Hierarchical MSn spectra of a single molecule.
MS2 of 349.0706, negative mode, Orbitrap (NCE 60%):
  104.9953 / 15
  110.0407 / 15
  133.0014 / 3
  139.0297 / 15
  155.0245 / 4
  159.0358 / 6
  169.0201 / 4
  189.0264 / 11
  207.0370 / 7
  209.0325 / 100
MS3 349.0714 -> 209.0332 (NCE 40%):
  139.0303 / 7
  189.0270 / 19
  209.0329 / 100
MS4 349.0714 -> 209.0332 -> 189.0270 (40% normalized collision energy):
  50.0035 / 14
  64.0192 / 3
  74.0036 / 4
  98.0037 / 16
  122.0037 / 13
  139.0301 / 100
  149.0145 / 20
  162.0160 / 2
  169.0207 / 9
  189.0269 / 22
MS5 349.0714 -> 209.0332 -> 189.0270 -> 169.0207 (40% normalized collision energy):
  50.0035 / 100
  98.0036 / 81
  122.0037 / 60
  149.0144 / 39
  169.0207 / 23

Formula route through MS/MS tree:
C16H9F4N4O- -(C6H5FN2O)-> C10H4F3N2- -(FH)-> C10H3F2N2- -(FH)-> C10H2FN2-
{"adduct": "[M-H]-", "formula": "C16H10F4N4O", "smiles": "n1ccc(NC(=O)c2cnn(-c3ccccc3F)c2C(F)(F)F)cc1"}
